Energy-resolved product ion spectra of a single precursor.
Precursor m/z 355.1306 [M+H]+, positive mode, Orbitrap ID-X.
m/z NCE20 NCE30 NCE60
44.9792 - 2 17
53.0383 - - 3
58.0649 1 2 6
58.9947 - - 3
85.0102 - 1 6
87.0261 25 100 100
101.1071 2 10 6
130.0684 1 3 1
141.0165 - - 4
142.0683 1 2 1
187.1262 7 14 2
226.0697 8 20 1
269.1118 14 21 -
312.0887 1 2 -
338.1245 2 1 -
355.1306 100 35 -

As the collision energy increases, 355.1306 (C17H24FN2OS2+) gives way to 87.0261 (C4H7S+) as the dominant ion.
{"formula": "C17H23FN2OS2", "smiles": "O=C(CSc1ccc(F)cc1)N1CCCN(C2CCSC2)CC1"}
